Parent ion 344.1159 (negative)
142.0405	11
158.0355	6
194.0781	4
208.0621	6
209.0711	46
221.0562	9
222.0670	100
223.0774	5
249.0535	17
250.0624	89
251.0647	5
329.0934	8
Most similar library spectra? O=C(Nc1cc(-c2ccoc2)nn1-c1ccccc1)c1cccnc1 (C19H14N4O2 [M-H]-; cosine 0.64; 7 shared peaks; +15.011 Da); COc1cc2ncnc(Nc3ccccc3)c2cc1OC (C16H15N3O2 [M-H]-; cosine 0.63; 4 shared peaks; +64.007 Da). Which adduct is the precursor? [M-H]-. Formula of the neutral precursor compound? C19H15N5O2. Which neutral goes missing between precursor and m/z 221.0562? C6H7N2O. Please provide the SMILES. COc1ccc(-n2c(NC(=O)c3ccncn3)nc3ccccc32)cc1. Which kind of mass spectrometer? Bruker timsTOF Pro 2. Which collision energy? 40 eV. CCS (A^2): 264.7.
